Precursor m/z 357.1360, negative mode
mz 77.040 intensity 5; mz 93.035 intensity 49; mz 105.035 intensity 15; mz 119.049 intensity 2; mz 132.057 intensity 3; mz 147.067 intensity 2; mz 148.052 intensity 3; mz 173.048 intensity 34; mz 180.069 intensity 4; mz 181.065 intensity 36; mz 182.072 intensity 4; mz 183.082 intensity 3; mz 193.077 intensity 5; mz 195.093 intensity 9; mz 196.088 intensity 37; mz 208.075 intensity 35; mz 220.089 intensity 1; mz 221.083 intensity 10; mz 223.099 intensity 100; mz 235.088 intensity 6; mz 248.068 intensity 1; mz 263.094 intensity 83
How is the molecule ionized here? [M-H]-
Based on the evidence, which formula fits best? C21H18N4O2
Major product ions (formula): 263.094 C15H11N4O-; 223.099 C13H11N4-; 93.035 C6H5O-
Neutral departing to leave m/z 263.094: C6H6O
Annotation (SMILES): Cc1n[nH]c2ncc(NC(=O)C(Oc3ccccc3)c3ccccc3)cc12
MS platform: Bruker timsTOF Pro 2
Collision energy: 40 eV
CCS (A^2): 193.9
